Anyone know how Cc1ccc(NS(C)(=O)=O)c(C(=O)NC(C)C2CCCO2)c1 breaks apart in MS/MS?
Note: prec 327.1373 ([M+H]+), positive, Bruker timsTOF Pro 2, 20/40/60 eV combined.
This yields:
Large [> 30 %]: [116.1077 [C6H14NO+]	133.0532 [C8H7NO+]	134.0608 [C8H8NO+]	212.0383 [C9H10NO3S+]	327.1378 [C15H23N2O4S+]]
Medium [5–30 %]: [99.0813 [C6H11O+]	104.0502 [C7H6N+]	106.0661 [C7H8N+]	118.0661 [C8H8N+]	119.0735	147.0686	248.1527 [C14H20N2O2+]]
CCS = 171.3
